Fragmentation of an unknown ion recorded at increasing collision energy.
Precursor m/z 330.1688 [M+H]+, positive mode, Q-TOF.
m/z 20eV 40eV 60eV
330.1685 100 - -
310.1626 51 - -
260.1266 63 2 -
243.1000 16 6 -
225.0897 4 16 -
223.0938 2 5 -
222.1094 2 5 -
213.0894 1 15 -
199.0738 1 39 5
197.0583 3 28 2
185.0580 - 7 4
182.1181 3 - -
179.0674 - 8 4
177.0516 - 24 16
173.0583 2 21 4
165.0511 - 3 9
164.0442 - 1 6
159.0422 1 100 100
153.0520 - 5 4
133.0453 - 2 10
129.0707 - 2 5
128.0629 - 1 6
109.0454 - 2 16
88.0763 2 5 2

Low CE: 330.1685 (C17H23F3NO2+) most intense. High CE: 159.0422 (C8H6F3+) most intense.
Question: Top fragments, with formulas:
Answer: 310.1626 C17H22F2NO2+; 260.1266 C13H17F3NO+; 243.1000 C13H14F3O+; 225.0897 C13H12F3+; 213.0894 C12H12F3+; 199.0738 C11H10F3+; 197.0583 C11H8F3+; 177.0516 C11H7F2+
Question: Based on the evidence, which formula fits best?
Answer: C17H22F3NO2
Question: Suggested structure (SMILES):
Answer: CC(C)C(=O)NCC1(c2cccc(C(F)(F)F)c2)CCOCC1
